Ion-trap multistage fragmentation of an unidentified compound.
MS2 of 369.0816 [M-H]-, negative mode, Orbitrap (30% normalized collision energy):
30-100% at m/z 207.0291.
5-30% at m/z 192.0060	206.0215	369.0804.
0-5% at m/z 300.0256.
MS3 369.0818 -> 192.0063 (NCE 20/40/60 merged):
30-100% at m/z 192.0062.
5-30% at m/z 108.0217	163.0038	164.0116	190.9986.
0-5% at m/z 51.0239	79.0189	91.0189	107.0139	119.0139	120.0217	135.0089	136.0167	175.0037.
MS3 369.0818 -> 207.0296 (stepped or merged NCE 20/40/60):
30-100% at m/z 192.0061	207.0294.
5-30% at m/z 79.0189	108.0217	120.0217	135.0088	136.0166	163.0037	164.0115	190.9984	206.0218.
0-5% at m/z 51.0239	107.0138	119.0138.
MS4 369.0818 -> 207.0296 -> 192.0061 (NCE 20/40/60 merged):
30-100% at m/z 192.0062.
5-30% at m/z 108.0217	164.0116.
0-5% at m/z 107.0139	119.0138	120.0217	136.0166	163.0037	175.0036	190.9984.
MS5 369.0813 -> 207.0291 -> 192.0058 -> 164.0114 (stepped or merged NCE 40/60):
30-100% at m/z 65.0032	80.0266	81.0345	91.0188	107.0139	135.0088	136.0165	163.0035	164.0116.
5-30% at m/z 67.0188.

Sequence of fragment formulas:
C16H17O10- -(C7H13O5)-> C9H4O5-
C16H17O10- -(C6H10O5)-> C10H7O5- -(CH3)-> C9H4O5- -(CO)-> C8H4O4-
Q: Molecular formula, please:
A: C16H18O10
Q: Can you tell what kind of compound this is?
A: Phenylpropanoids and polyketides > Coumarins and derivatives > Coumarin glycosides
Q: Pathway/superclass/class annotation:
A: Shikimates and Phenylpropanoids; Coumarins; Simple coumarins
Q: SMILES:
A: COc1cc2ccc(=O)oc2c(OC2OC(CO)C(O)C(O)C2O)c1O
Q: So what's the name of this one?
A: Fraxin
